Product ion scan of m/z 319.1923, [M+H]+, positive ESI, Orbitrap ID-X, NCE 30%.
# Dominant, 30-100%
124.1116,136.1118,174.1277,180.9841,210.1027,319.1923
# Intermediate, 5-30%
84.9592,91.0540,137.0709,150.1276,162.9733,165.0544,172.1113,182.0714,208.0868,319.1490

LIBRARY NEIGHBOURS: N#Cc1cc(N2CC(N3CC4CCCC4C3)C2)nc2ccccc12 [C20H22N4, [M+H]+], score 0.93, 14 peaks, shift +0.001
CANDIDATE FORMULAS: C20H22N4 (+1.8 ppm), C12H23F5N4 (+2.3 ppm), C9H25ClF2N8 (-2.7 ppm), C12H26N6O2S (+3.9 ppm), C19H27ClN2 (-3.9 ppm); 10 CHNOPSFCl formulas within 5 ppm
FORMULA: C20H22N4
FRAGMENTS: 210.1027 C13H12N3+
SMILES: Cc1ccc2cc(C)c(N3CCN(c4ccccn4)CC3)nc2c1
